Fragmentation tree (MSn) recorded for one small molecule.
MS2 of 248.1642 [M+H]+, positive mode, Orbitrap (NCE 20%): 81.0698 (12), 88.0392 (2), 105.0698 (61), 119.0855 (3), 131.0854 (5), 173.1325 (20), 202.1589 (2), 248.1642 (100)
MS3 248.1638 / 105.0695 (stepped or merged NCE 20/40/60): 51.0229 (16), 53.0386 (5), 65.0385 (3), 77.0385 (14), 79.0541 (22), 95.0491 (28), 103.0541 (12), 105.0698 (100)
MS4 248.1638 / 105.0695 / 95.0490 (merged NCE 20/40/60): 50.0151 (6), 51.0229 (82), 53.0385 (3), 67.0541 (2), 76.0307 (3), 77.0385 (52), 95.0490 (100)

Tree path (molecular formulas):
C15H22NO2+, minus C7H13NO2 gives C8H9+
- Neutral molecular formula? C15H21NO2
- Best-matching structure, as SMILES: Cc1ccc(C2C(C)CCCN2CC(=O)O)cc1
